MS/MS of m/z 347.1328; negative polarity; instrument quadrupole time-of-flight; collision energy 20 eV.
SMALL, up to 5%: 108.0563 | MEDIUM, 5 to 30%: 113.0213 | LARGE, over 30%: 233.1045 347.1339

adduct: [M-H]-
formula: C17H18F2N4O2
name: 2,3-difluoro-N-[(3S,4S)-3-[(2-methylpyrimidin-4-yl)amino]oxan-4-yl]benzamide
smiles: Cc1nccc(NC2COCCC2NC(=O)c2cccc(F)c2F)n1
